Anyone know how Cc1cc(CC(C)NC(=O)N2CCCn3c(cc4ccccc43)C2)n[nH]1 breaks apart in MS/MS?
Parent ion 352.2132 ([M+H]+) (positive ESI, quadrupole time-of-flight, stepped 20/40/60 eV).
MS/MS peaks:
tall (above 30% of base peak): 123.093 [C7H11N2+] / 144.082 [C10H10N+] / 166.098 [C8H12N3O+] / 187.124 [C12H15N2+]
medium (5-30%): 95.061 [C5H7N2+] / 352.215 [C20H26N5O+]
short (below 5%): 143.074 [C10H9N+] / 170.097 [C12H12N+] / 213.103 [C13H13N2O+]
Collision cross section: 175.7
